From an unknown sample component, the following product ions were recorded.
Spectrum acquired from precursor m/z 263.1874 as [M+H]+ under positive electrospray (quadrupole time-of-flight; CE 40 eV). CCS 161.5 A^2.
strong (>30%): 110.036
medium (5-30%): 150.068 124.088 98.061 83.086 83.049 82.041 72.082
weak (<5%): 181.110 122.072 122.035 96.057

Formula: C14H22N4O
Smiles: C=CCN(C)C(=O)Nc1ccnn1C1CCCCC1
Name: 1-(1-cyclohexyl-1H-pyrazol-5-yl)-3-methyl-3-(prop-2-en-1-yl)urea
